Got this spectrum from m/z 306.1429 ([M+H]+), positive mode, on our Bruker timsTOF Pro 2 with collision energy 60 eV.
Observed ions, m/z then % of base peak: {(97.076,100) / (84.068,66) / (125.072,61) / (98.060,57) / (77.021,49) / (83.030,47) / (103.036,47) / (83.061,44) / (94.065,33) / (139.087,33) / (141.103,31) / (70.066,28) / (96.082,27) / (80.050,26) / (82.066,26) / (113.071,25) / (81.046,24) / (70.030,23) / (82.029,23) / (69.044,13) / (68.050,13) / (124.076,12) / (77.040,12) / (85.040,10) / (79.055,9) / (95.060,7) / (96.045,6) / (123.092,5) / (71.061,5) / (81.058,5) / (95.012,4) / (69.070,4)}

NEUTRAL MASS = 305.1351
FORMULA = C13H18F3N3O2
FRAGMENTS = 98.060 C5H8NO+, 97.076 C5H9N2+, 84.068 C4H8N2+
RDBE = 5
SMILES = O=C(NC(C1CC1)C(F)(F)F)N1CCN2C(=O)CCC2C1
